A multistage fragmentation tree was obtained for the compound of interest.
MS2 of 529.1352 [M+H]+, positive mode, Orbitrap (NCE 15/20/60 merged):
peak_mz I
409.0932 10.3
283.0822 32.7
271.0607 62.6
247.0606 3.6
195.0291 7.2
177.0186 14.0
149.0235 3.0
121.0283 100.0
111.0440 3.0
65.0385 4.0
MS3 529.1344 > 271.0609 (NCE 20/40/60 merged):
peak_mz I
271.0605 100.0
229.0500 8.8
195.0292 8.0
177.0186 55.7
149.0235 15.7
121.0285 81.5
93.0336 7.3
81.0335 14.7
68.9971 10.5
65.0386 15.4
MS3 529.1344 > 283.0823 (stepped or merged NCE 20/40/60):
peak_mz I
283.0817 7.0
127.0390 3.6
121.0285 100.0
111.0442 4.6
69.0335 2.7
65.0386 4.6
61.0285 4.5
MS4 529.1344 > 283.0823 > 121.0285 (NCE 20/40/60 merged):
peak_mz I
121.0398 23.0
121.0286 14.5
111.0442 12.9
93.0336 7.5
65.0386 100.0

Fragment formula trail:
C26H25O12+ -(C11H14O7)-> C15H11O5+
C26H25O12+ -(C13H10O5)-> C13H15O7+ -(C6H10O5)-> C7H5O2+
Question: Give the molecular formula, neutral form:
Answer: C26H24O12
Question: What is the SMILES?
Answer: O=C(OC1C(c2c(O)cc(O)c(C(=O)c3ccc(O)cc3)c2O)OC(CO)C(O)C1O)c1ccc(O)cc1
